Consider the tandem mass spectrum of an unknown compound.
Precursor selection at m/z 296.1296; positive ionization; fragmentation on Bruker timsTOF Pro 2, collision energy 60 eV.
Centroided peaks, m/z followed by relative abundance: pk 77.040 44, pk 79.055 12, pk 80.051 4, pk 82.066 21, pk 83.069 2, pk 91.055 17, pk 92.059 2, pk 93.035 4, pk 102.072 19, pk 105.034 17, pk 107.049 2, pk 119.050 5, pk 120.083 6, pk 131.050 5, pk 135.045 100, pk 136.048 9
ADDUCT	[M+H]+
FORMULA	C15H18FNO4
NAME	3-(1,3-dioxaindan-4-yl)-1-[(2S,4S)-4-fluoro-2-(hydroxymethyl)pyrrolidin-1-yl]propan-1-one
SMILES	O=C(CCc1cccc2c1OCO2)N1CC(F)CC1CO
